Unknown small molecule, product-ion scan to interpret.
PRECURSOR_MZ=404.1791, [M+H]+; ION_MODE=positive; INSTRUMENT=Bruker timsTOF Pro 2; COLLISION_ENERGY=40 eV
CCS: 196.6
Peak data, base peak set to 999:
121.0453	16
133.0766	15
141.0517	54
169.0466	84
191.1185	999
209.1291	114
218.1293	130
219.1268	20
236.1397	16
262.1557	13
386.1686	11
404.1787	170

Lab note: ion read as [M+H]+, so M = 404.1791 - 1.0073 = 403.1718 Da.
Formula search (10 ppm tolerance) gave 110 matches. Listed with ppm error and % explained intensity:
C18H24F3N3O4 -0.2 ppm, 100%
C16H21N9O4 +0.4 ppm, 100%
C13H22FN9O5 -2.4 ppm, 100%
C21H23F2N3O3 +2.7 ppm, 100%
Fragment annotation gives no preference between C21H23F2N3O3 and C16H21N9O4; C21H23F2N3O3 is the formula (+2.7 ppm, RDBE 11).
Fragment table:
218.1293 C12H16N3O+, loss of C9H8F2O2
169.0466 C9H7F2O+, loss of C12H17N3O2
141.0517 C8H7F2+, loss of C13H17N3O3
The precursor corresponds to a C21H23F2N3O3 species with structure CC1CN(c2ccnc(C(=O)NC3COc4c(F)cc(F)cc4C3)c2)CC(C)O1.
